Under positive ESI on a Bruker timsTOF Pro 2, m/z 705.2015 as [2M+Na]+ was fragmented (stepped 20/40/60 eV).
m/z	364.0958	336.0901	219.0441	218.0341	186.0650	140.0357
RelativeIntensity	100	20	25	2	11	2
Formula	C15H15N7OS
Fragments	364.0958 C15H15N7NaOS+
Name	1-(1-methyl-1H-pyrazol-4-yl)-3-[(1-phenyl-1H-1,2,3,4-tetrazol-5-yl)sulfanyl]pyrrolidin-2-one
Smiles	Cn1cc(N2CCC(Sc3nnnn3-c3ccccc3)C2=O)cn1
